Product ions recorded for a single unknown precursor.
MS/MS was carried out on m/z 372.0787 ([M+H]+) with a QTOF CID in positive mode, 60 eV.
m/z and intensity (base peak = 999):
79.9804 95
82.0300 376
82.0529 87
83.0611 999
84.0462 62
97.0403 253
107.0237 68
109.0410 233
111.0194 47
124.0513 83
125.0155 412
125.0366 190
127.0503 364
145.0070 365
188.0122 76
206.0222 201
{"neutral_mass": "371.0707", "precursor_ion": "C15H19ClN3O4S+", "fragments": "206.0222 C5H8N3O4S+, 145.0070 C4H5N2O2S+, 127.0503 C5H7N2O2+, 125.0155 C7H6Cl+, 97.0403 C4H5N2O+, 83.0611 C4H7N2+, 82.0529 C4H6N2+, 79.9804 H2NO2S+", "diagnostic_ions": "125.0155 = chlorobenzyl", "formula": "C15H18ClN3O4S", "rdbe": "8", "groups": "carboxylic acid, sulfonamide, benzene ring, pyrazole, aryl chloride", "smiles": "Cn1ncc(C(=O)O)c1S(=O)(=O)NC(C)(C)Cc1ccccc1Cl", "name": "5-{[1-(2-chlorophenyl)-2-methylpropan-2-yl]sulfamoyl}-1-methyl-1H-pyrazole-4-carboxylic acid"}
